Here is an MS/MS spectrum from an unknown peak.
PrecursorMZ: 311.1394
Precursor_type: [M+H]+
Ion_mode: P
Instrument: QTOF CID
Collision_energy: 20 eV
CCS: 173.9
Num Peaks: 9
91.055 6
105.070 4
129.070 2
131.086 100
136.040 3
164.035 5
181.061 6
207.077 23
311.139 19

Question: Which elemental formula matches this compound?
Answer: C18H18N2O3
Question: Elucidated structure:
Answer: COC(=O)c1cccc(C(=O)NC2CCC2c2ccccc2)n1
Question: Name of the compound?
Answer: rac-methyl 6-{[(1R,2R)-2-phenylcyclobutyl]carbamoyl}pyridine-2-carboxylate
